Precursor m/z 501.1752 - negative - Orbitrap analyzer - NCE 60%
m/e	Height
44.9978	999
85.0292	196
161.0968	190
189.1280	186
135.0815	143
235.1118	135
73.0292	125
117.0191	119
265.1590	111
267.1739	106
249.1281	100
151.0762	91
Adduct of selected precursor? [M+HCOO]-. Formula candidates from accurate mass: C21H29F5O3S (+2.7 ppm), C25H28O8 (-3.1 ppm), C18H28ClF3N4O4 (+4.1 ppm), C21H25ClN8O2 (-4.2 ppm), C11H30F2N8O5S2 (+4.7 ppm); 120 CHNOPSFCl formulas within 5 ppm. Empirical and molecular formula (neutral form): C25H28O8. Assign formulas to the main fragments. 189.1280 C13H17O-, 161.0968 C11H13O-, 135.0815 C9H11O-, 85.0292 C4H5O2-, 44.9978 CHO2-. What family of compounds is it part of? Organoheterocyclic compounds / Furopyrans. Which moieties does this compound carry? lactone; alcohol. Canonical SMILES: C=C1C2(C=CC(=O)OC2(C)C)CCC2(C)C13OC14C(=O)OC(C)(C(=C)C12C(=O)OC4C)C3O. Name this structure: Dehydroaustinol. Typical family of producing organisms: Trichocomaceae.
